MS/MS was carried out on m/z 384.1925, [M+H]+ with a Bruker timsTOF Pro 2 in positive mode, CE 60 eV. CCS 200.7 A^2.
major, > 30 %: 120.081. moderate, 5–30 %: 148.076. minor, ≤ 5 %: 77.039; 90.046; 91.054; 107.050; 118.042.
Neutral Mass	383.1845
Formula	C21H25N3O4
Rdbe	11
Smiles	O=C(NC)c1ccc(CN(C)C(C)C(=O)Nc2ccc3c(c2)OCCO3)cc1
